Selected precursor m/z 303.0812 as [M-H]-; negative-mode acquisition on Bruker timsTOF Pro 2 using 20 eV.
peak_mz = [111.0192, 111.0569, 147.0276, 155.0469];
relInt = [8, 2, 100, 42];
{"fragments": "155.0469 C6H7N2O3-; 147.0276 C9H7S-; 111.0192 C4H3N2O2-", "formula": "C15H16N2O3S", "smiles": "Cc1ccc2sc(C(=O)N3CCOCC3C(N)=O)cc2c1"}
